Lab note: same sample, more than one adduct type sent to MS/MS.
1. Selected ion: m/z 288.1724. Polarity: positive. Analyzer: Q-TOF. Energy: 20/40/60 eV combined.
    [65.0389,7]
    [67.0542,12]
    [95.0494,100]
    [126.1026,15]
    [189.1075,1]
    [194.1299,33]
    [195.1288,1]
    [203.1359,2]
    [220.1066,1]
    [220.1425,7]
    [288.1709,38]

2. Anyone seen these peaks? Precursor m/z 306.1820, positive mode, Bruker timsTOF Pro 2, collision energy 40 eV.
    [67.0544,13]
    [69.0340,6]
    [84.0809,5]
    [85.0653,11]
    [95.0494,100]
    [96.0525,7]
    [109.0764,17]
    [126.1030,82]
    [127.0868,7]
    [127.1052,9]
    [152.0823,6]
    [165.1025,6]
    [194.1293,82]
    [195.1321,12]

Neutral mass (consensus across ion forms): 305.1757 from 288.1724 as [M+H-H2O]+; 305.1747 from 306.1820 as [M+H]+
FORMULA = C16H23N3O3
FRAGMENTS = from the [M+H]+ precursor, 194.1293 C10H16N3O+, 126.1030 C6H12N3+, 109.0764 C6H9N2+, 95.0494 C6H7O+, 67.0544 C5H7+
SMILES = O=C(N1CCCC(c2noc(C3CC3)n2)C1)C1(O)CCCC1
